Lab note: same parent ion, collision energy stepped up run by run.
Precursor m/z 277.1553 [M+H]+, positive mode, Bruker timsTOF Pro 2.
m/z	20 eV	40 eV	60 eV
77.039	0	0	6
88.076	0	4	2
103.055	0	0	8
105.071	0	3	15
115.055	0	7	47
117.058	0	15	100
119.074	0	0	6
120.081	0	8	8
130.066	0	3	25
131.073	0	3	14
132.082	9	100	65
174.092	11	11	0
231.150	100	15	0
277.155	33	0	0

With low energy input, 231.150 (C14H19N2O+) is the prominent product ion; with high energy input, 117.058 (C8H7N+) is.
Molecular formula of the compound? C15H20N2O3. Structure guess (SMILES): CCC(C(=O)O)N1CCc2c(cccc2NC(C)=O)C1.
